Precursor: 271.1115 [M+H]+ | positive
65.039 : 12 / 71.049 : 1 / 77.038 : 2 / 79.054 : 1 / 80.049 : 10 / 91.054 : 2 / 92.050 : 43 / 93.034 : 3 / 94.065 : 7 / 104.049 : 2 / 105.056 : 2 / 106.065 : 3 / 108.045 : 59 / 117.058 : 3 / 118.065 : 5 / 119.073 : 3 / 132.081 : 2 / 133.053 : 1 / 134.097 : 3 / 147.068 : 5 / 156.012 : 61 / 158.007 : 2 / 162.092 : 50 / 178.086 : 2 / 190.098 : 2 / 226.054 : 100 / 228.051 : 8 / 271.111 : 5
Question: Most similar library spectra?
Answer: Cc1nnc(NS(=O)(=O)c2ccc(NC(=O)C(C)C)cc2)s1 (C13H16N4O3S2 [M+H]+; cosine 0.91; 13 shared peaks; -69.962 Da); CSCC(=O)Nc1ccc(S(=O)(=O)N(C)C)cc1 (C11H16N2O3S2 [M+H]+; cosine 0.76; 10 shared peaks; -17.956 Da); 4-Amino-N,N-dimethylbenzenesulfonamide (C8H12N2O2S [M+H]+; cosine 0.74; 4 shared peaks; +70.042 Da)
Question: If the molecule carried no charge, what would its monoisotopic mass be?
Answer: 270.1038
Question: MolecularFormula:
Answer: C12H18N2O3S
Question: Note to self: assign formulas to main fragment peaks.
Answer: 226.054 C10H12NO3S+, 162.092 C10H12NO+, 156.012 C6H6NO2S+, 147.068 C9H9NO+, 119.073 C8H9N+, 118.065 C8H8N+, 94.065 C6H8N+, 92.050 C6H6N+
Question: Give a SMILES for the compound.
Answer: CCCC(=O)Nc1ccc(S(=O)(=O)N(C)C)cc1
Question: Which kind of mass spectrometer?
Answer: Bruker timsTOF Pro 2
Question: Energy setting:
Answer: stepped 20/40/60 eV
Question: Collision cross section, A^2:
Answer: 164.9
